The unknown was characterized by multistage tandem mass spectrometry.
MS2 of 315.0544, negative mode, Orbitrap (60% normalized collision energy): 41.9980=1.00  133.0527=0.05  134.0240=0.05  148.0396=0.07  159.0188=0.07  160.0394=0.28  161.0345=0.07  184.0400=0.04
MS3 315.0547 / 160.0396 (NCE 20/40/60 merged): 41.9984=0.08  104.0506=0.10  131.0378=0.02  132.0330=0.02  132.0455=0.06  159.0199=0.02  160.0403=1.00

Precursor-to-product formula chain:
C16H12ClN2O3-, minus C7H6ClNO gives C9H6NO2-
1. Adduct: [M-H]-
2. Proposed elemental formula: C16H13ClN2O3
3. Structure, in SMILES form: C(=O)(Nc1ccc2c(c1)C(=O)NCCO2)c1cccc(Cl)c1
